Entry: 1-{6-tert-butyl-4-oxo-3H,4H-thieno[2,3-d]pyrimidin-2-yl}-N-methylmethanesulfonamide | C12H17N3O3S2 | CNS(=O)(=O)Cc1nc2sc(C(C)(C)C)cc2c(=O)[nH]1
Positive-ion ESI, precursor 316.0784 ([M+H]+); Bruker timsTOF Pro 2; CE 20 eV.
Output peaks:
large, 30-100%	221.0751 [C11H13N2OS+] 316.0795 [C12H18N3O3S2+]
medium, 5-30%	206.0520 [C10H10N2OS+] 285.0371 [C11H13N2O3S2+]
small, 0-5%	252.1166
Collision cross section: 172.4
